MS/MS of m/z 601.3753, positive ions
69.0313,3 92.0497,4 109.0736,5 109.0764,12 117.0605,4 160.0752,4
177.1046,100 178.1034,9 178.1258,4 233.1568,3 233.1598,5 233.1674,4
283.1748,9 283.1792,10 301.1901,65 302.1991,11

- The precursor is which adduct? [2M+H]+
- Mass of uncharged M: 300.1838
- Proposed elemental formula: C18H24N2O2
- Identify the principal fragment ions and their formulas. 233.1674 C14H21N2O+; 177.1046 C10H13N2O+; 109.0764 C6H9N2+; 92.0497 C6H6N+
- Any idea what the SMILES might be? O=C(CC1CCCCC1)Nc1cccc(NC(=O)C2CC2)c1
- Which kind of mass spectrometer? Bruker timsTOF Pro 2
- Collision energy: 60 eV
- Collision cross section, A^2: 253.5
